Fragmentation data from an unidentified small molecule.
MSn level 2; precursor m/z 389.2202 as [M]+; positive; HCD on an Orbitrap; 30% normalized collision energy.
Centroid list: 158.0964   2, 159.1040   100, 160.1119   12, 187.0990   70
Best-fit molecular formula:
C23H27N5O
Compound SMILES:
CN(C)c1ccc(C2(C(=O)N3CCCC(c4nnc5ccccn45)C3)CC2)cc1
State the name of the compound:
N,N-dimethyl-4-[1-(3-{[1,2,4]triazolo[4,3-a]pyridin-3-yl}piperidine-1-carbonyl)cyclopropyl]aniline
